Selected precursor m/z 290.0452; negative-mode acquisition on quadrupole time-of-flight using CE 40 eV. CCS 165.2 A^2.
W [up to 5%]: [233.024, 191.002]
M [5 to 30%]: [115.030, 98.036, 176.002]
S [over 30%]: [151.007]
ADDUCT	[M-H]-
NEUTRAL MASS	291.0523
CANDIDATE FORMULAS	C9H13N3O6S (-0.1 ppm), C12H10ClN5O2 (+0.6 ppm), C12H18ClNOS2 (+2.2 ppm); 52 CHNOPSFCl formulas within 10 ppm
FORMULA	C12H10ClN5O2
NAME	N-(3-chloro-4-cyanophenyl)-2-(1-methyl-5-oxo-4,5-dihydro-1H-1,2,4-triazol-4-yl)acetamide
SMILES	Cn1ncn(CC(=O)Nc2ccc(C#N)c(Cl)c2)c1=O
